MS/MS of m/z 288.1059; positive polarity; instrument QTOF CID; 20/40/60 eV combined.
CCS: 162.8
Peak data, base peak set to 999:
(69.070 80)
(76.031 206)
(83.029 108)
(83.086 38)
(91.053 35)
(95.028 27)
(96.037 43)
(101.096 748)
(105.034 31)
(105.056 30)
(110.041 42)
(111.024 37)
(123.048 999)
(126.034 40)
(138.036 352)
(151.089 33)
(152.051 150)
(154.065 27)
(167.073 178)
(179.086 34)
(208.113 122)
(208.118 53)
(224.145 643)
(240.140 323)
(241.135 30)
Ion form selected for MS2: [M+H]+. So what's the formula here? C13H18FNO3S. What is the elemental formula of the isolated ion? C13H19FNO3S+. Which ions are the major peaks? 111.024 C6H4FO+, 96.037 C6H5F+, 91.053 C7H7+, 83.086 C6H11+, 83.029 C5H4F+, 76.031 C6H4+, 69.070 C5H9+. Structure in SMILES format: COc1cc(S(=O)(=O)NC2CCCCC2)ccc1F. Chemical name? N-cyclohexyl-4-fluoro-3-methoxybenzene-1-sulfonamide.
